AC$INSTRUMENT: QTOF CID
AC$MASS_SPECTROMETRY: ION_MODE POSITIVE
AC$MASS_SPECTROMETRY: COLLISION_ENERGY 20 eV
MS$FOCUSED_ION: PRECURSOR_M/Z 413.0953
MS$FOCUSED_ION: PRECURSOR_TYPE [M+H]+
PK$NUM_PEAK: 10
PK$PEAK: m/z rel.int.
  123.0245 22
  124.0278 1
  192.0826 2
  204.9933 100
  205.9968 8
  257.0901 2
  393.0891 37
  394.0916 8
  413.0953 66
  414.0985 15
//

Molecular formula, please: C19H16F4N2O2S
SMILES: O=C(c1ccccc1F)N1CCN(C(=O)c2ccccc2SC(F)(F)F)CC1
Name: 1-(2-fluorobenzoyl)-4-{2-[(trifluoromethyl)sulfanyl]benzoyl}piperazine
